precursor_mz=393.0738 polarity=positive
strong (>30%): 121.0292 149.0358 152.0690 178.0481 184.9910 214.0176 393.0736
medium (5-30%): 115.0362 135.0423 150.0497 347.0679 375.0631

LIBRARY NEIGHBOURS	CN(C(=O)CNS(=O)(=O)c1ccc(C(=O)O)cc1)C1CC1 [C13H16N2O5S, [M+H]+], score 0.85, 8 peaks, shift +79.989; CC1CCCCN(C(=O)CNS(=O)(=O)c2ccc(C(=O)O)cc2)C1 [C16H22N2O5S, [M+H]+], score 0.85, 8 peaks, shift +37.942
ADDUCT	[M+H]+
CANDIDATE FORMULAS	C18H17FN2O3S2 (+0.2 ppm), C13H24Cl2FN2O2PS (+2.1 ppm), C15H15F3N2O5S (+2.9 ppm), C26H10F2O2 (+4.2 ppm), C15H18F6OS2 (-9.7 ppm); 215 CHNOPSFCl formulas within 10 ppm
FORMULA	C15H15F3N2O5S
PRECURSOR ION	C15H16F3N2O5S+
NEUTRAL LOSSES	H2O (water) to 375.0631, CH2O2 (formic acid (or H2O + CO)) to 347.0679
SMILES	O=C(O)c1ccc(S(=O)(=O)NCC(=O)N2CC=C(C(F)(F)F)CC2)cc1
INSTRUMENT	Bruker timsTOF Pro 2
COLLISION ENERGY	stepped 20/40/60 eV
CCS	191.0
